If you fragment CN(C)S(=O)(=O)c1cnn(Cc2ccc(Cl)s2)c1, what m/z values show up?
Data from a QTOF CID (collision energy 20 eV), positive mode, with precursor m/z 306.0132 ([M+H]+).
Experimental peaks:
130.9719 999
260.9558 410
306.0132 177
270.0365 37
CCS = 166.3
